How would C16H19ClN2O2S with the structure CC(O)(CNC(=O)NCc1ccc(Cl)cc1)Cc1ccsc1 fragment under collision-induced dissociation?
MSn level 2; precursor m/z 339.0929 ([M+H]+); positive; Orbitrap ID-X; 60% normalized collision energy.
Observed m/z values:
picco 58.995: 9
picco 70.065: 13
picco 91.054: 2
picco 93.070: 2
picco 97.010: 100
picco 103.054: 9
picco 104.062: 2
picco 125.015: 17
picco 135.026: 6
picco 137.042: 69
